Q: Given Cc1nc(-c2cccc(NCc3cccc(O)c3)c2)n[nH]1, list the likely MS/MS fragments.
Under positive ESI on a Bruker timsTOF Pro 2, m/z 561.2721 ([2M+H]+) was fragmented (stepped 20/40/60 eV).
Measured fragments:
281.140 | 1000 "C16H17N4O+"
107.050 | 142 "C7H7O+"
174.090 | 77
187.097 | 27 "C10H11N4+"
